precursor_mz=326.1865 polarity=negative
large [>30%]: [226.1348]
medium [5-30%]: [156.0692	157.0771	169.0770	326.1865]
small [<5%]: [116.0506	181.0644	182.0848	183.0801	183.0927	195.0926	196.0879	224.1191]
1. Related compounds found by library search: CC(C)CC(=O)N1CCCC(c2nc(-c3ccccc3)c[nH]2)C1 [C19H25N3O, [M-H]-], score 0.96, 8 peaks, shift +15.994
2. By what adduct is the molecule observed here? [M-H]-
3. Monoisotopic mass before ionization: 327.1947
4. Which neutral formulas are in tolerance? C9H23F2N9O2 (-1.5 ppm), C19H25N3O2 (-2.8 ppm), C12H30FN5S2 (+3.4 ppm), C13H30ClN3O4 (+3.9 ppm); 14 CHNOPSFCl formulas within 5 ppm
5. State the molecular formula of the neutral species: C19H25N3O2
6. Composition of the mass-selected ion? C19H24N3O2-
7. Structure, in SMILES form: CC(C)(C)OC(=O)N1CCCC(c2ncc(-c3ccccc3)[nH]2)C1
8. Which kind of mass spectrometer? Orbitrap ID-X, MSn scans merged into one pseudo-MS2
9. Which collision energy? NCE 20/40/45/60 merged
